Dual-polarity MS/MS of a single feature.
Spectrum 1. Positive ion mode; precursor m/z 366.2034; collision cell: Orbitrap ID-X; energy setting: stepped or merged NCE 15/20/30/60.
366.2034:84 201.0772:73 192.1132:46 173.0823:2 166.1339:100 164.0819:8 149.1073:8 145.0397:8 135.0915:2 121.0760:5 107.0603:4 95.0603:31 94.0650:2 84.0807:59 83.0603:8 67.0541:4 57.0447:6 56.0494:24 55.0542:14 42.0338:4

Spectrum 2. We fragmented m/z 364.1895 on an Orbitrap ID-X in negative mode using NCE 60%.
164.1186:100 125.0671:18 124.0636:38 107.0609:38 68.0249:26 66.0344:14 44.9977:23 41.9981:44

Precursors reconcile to 365.1961 from 366.2034 as [M+H]+, 365.1968 from 364.1895 as [M-H]-.
Formula: C19H23N7O
Fragments: from the [M+H]+ precursor, 201.0772 C10H9N4O+; 192.1132 C10H14N3O+; 166.1339 C9H16N3+; 95.0603 C5H7N2+; 84.0807 C5H10N+
Smiles: Cc1[nH]ncc1C1CCN(C(=O)Nc2cccc(-c3ncn(C)n3)c2)CC1
